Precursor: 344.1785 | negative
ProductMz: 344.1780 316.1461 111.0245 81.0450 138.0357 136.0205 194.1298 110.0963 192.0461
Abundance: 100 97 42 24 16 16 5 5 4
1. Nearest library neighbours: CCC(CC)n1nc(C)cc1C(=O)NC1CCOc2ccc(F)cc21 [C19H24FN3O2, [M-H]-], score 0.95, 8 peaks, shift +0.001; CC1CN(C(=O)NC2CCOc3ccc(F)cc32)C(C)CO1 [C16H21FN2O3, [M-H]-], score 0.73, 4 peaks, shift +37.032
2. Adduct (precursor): [M-H]-
3. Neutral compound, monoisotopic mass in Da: 345.1853
4. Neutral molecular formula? C19H24FN3O2
5. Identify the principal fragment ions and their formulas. 316.1461 C17H19FN3O2-; 111.0245 C9H3-; 81.0450 C4H5N2-
6. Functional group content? amide; benzene ring; pyrazole; aryl fluoride
7. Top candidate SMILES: CCC(CC)n1nc(C)cc1C(=O)NC1CCOc2c(F)cccc21
8. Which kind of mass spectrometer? Bruker timsTOF Pro 2
9. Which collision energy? 20/40/60 eV combined
10. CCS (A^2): 209.2
